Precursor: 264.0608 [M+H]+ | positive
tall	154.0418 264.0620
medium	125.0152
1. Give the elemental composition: C14H14ClNS
2. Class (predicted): Thienopyridines
3. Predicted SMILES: c1csc2c1CN(Cc1ccccc1Cl)CC2
4. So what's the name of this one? ticlopidine
5. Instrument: Orbitrap ID-X
6. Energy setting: NCE 20
